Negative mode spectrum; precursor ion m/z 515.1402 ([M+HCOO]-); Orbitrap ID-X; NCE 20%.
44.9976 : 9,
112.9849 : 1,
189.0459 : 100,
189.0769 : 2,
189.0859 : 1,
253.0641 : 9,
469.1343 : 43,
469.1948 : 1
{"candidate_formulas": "C23H23FN4O4S (-0.9 ppm), C15H23Cl2F3N10 (-3.5 ppm), C17H26Cl2F6N4 (-4.0 ppm); 180 CHNOPSFCl formulas within 5 ppm", "formula": "C23H23FN4O4S", "fragments": "469.1343 C23H22FN4O4S-, 253.0641 C11H13N2O3S-", "smiles": "O=C(NCCn1nc(-c2ccc(F)cc2)ccc1=O)c1ccc(S(=O)(=O)N2CCCC2)cc1"}
